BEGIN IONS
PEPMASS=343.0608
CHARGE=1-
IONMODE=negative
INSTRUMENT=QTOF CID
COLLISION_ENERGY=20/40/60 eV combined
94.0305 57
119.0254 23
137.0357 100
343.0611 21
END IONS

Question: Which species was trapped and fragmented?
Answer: [M-H]-
Question: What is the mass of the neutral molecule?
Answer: 344.0676
Question: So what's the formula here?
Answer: C16H13ClN4O3
Question: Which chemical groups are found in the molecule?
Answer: amide, benzene ring, pyridine, aryl chloride
Question: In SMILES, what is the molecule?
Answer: c1ccc(Cl)cc1-c1noc(CCNC(=O)c2ccc(O)nc2)n1
